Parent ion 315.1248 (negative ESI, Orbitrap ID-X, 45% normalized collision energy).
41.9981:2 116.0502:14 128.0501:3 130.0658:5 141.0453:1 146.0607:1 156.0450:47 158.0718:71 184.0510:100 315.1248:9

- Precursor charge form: [M-H]-
- Candidate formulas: C19H16N4O (-1.1 ppm), C12H13FN10 (+3.8 ppm), C12H22F2O7 (-4.1 ppm); 25 CHNOPSFCl formulas within 5 ppm
- Top-ranked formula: C19H16N4O
- Fragment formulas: 184.0510 C10H6N3O-; 158.0718 C9H8N3-; 156.0450 C10H6NO-
- Diagnostic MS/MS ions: 41.9981 = cyanate
- Translate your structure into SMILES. O=C(Cn1ccc2ccccc21)Nc1ccc(-c2ccn[nH]2)cc1
